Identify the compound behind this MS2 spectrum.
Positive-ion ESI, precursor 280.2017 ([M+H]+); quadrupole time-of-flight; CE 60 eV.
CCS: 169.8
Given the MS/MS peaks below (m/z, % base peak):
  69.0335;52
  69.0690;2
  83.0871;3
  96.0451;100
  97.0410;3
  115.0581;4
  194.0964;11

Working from [M+H]+: M = 280.2017 - 1.0073 = 279.1944 Da.
Taking C15H25N3O2 from the 9 candidates at 10 ppm (-0.9 ppm error, RDBE 5).
With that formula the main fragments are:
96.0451 C5H6NO+, loss of C10H20N2O
83.0871 C6H11+, loss of C9H15N3O2
69.0335 C4H5O+, loss of C11H21N3O
Give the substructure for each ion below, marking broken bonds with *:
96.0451 *Cc1ncoc1C
What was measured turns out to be Cc1ocnc1CNC(=O)NC1CCCCC1C(C)C, i.e. C15H25N3O2.
